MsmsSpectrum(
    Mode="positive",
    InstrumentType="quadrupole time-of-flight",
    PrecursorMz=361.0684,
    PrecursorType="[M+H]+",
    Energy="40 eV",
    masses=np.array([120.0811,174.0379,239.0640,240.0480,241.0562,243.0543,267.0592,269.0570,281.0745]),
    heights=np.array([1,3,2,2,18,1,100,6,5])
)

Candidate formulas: C10H22ClN4O2PS2 (+0.3 ppm), C17H16N2O3S2 (+2.5 ppm), C14H21Cl2F2O2P (-3.6 ppm), C11H9N10O3P (+4.0 ppm), C11H19Cl2FN4O2S (+6.0 ppm); 150 CHNOPSFCl formulas within 10 ppm. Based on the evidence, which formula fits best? C17H16N2O3S2. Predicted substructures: aniline nitrogen, sulfonamide, benzene ring, furan, thiazole. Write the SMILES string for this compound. CC1Cc2cc(-c3csc(-c4ccco4)n3)ccc2N1S(C)(=O)=O. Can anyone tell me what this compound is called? 5-[2-(furan-2-yl)-1,3-thiazol-4-yl]-1-methanesulfonyl-2-methyl-2,3-dihydro-1H-indole.
